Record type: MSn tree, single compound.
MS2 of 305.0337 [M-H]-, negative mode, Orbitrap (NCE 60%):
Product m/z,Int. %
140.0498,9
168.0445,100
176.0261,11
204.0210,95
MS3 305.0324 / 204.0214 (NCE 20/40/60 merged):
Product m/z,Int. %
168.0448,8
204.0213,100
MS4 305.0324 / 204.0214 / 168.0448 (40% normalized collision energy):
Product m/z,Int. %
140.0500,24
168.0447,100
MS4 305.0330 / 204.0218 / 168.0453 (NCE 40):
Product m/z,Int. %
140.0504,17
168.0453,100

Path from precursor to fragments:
C14H10ClN2O4-, minus C3H3NO3 gives C11H7ClNO-, minus ClH gives C11H6NO-
C14H10ClN2O4-, minus C3H3NO3 gives C11H7ClNO-, minus ClH gives C11H6NO-
formula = C14H11ClN2O4
smiles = O=C(O)CNC(=O)c1ncc(-c2cccc(Cl)c2)cc1O
name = Vadadustat
